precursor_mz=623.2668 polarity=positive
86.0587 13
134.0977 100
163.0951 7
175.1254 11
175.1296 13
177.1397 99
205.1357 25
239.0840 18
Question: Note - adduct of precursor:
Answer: [2M+H]+
Question: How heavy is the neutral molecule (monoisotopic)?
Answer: 311.1304
Question: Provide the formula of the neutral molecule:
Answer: C14H21N3O3S
Question: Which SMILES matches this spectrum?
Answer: CCNS(=O)(=O)N1CCCNC(=O)C1Cc1ccccc1
Question: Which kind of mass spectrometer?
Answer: Bruker timsTOF Pro 2
Question: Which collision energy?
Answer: 60 eV
Question: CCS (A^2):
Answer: 221.2
